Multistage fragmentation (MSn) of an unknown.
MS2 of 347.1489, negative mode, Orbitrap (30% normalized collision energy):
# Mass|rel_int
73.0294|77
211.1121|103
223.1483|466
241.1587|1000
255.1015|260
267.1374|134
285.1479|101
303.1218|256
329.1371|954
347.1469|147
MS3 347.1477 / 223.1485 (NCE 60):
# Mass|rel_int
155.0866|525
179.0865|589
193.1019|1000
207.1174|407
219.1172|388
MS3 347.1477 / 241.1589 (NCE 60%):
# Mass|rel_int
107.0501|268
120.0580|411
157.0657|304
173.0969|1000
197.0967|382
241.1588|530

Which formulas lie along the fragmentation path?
C19H23O6-, minus C2H4O6 gives C17H19-
C19H23O6-, minus C2H2O5 gives C17H21O-
Q: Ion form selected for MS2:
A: [M-H]-
Q: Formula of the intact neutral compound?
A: C19H24O6
Q: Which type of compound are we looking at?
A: Lipids and lipid-like molecules > Prenol lipids > Diterpenoids
Q: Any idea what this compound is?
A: Gibberellin A54
Q: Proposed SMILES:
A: C=C1CC23CC1CCC2C12OC(=O)C(C)(C(O)CC1O)C2C3C(=O)O
Q: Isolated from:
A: Gibberella fujikuroi, Fusarium fujikuroi
